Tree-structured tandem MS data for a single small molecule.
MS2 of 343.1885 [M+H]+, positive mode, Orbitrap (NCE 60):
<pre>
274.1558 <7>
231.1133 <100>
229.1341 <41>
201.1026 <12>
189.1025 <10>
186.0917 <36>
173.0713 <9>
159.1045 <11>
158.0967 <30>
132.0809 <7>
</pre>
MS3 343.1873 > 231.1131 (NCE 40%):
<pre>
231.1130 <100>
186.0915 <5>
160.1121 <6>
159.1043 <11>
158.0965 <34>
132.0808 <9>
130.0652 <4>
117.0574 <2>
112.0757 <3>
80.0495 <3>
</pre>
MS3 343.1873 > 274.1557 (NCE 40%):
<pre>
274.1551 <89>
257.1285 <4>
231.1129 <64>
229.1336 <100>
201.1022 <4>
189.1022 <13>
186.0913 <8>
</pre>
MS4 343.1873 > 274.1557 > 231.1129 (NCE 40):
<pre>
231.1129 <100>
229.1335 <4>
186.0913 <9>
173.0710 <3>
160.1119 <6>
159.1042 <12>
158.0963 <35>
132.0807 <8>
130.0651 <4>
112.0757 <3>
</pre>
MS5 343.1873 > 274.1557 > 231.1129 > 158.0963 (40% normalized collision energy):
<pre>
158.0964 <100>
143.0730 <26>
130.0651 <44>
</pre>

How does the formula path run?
C17H23N6O2+ -(C4H8N4)-> C13H15N2O2+
C17H23N6O2+ -(C2H3N3)-> C15H20N3O2+ -(C2H5N)-> C13H15N2O2+ -(C2H3NO2)-> C11H12N+
{"formula": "C17H22N6O2", "smiles": "NC(=O)C1CCCN(c2ccc(C(=O)NCCn3cncn3)cc2)C1"}
